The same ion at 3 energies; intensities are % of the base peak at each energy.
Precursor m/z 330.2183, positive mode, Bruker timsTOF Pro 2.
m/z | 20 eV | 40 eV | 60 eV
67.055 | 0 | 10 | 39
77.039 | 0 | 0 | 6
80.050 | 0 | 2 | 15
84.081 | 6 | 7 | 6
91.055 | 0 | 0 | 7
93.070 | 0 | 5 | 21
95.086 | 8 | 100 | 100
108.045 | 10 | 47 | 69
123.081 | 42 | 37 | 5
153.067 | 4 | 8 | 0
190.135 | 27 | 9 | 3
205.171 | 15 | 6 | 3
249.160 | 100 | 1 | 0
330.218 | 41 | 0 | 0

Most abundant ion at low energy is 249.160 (C14H21N2O2+); at high energy it is 95.086 (C7H11+).
How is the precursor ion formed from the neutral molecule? [M+H]+. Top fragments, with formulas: 249.160 C14H21N2O2+; 205.171 C13H21N2+; 190.135 C11H16N3+; 123.081 C8H11O+; 108.045 C6H6NO+; 95.086 C7H11+; 93.070 C7H9+; 80.050 C5H6N+. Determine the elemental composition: C19H27N3O2. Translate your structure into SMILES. Cn1cccc1C(=O)NCC1CCCN1C(=O)C12CCCCC1C2.
